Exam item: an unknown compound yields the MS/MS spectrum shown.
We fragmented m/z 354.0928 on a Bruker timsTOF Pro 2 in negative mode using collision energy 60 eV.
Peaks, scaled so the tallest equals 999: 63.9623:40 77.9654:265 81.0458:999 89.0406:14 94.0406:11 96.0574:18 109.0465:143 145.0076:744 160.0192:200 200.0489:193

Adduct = [M-H]-
Precursor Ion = C15H17FN3O4S-
Fragments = 145.0076 C4H5N2O2S-; 81.0458 C4H5N2-; 77.9654 NO2S-
Formula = C15H18FN3O4S
Rdbe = 8
Groups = carboxylic acid, sulfonamide, benzene ring, pyrazole, aryl fluoride
Smiles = CCC(Cc1ccc(F)cc1)NS(=O)(=O)c1c(C(=O)O)cnn1C
